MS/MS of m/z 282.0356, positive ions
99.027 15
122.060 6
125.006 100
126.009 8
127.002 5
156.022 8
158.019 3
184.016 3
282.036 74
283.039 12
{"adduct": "[M+H]+", "formula": "C13H12ClNO2S", "smiles": "COc1ccc(NC(=O)c2ccc(C)s2)cc1Cl", "instrument": "Bruker timsTOF Pro 2", "collision_energy": "20 eV", "ccs": "163.2"}
